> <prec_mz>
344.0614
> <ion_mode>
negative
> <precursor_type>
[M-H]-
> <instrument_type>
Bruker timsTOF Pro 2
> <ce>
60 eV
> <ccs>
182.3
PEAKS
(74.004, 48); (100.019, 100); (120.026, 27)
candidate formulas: C17H13ClFN3O2 (+1.9 ppm), C9H11F4N5O5 (-2.8 ppm), C8H17F5N3O2PS (-3.6 ppm), C9H18Cl2FN7S (-5.4 ppm); 94 CHNOPSFCl formulas within 10 ppm
formula: C17H13ClFN3O2
precursor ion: C17H12ClFN3O2-
fragments: 120.026 C7H3FN-; 100.019 C7H2N-
smiles: CN(C)C(=O)c1ccc(NC(=O)c2ccc(F)c(C#N)c2)cc1Cl
